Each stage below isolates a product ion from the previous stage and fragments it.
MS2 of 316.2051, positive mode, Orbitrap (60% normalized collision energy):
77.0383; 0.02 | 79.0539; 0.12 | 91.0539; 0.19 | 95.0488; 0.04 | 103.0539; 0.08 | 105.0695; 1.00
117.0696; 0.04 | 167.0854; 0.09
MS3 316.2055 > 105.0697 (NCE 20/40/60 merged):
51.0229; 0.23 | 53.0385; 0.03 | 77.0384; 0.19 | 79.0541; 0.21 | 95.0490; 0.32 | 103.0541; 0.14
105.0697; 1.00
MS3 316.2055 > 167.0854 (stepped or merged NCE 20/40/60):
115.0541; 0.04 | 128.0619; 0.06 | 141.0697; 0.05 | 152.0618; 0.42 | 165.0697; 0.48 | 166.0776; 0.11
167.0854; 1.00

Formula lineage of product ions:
C23H26N+ -(C15H17N)-> C8H9+
C23H26N+ -(C10H15N)-> C13H11+
ADDUCT: [M+H]+
FORMULA: C23H25N
NAME: fendiline
SMILES: c1cccc(C(CCNC(C)c2ccccc2)c2ccccc2)c1
